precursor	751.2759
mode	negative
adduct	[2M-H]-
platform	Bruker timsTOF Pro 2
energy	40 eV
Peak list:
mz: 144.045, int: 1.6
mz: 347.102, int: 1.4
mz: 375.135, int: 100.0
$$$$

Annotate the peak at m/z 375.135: C22H19N2O4-. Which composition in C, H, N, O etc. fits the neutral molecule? C22H20N2O4. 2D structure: c12ccccc1c(C(=O)NC(C)c1cc3cccc(OCC)c3o1)c[nH]c2=O.
